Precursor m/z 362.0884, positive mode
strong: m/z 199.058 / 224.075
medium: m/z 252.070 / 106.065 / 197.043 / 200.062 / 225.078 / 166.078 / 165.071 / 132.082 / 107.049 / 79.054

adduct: [M+H]+
formula: C18H19NO3S2
precursor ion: C18H20NO3S2+
fragments: 252.070 C12H14NO3S+, 224.075 C11H14NO2S+, 199.058 C13H11S+
groups: amide; sulfone; thioether; benzene ring
smiles: O=C(NC1CCS(=O)(=O)C1)C(Sc1ccccc1)c1ccccc1
instrument: Bruker timsTOF Pro 2
collision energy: 20/40/60 eV combined
ccs: 180.5
